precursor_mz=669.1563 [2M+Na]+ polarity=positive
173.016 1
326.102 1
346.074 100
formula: C15H15ClFN3O2
instrument: Bruker timsTOF Pro 2
collision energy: stepped 20/40/60 eV
ccs: 242.7
